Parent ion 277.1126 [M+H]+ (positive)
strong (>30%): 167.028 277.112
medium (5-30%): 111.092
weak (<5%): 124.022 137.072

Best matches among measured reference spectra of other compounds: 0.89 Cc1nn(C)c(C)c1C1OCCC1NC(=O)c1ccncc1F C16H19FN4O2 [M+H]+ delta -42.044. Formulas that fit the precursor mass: C9H19ClF2N2O3 (+0.4 ppm), C10H17FN4O2S (-1.1 ppm), C13H16N4OS (+3.0 ppm), C7H18F2N4O3S (-5.2 ppm), C12H20O5S (+7.9 ppm); 25 CHNOPSFCl formulas within 10 ppm. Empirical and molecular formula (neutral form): C13H16N4OS. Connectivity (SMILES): CSc1ccc(NC(=O)N2CCC(C#N)CC2)nc1. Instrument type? Bruker timsTOF Pro 2. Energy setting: 20 eV.
